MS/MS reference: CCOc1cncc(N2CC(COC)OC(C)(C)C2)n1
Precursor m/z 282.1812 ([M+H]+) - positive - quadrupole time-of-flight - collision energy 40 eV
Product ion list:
LARGE (30-100%): 124.0510, 150.0671, 166.0987, 178.0983, 222.1247, 254.1507
MEDIUM (5-30%): 96.0562, 121.0768, 136.0513, 138.0665, 139.0871, 149.0716, 150.1036, 180.1134, 208.1083, 282.1822
